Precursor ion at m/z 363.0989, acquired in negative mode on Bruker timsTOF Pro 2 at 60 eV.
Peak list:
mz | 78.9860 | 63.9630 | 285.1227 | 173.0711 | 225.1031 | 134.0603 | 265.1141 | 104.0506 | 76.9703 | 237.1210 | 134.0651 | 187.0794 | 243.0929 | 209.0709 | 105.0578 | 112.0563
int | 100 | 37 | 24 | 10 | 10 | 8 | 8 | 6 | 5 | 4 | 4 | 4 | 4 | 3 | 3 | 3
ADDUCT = [M-H]-
FORMULA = C15H19F3N2O3S
SMILES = Cc1ccc(C(=O)N2CCC(C(F)(F)F)CC2)cc1NS(C)(=O)=O
